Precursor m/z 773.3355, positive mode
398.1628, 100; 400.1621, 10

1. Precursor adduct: [2M+Na]+
2. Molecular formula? C18H25N5O2S
3. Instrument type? Bruker timsTOF Pro 2
4. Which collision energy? 40 eV
5. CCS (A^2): 265.2
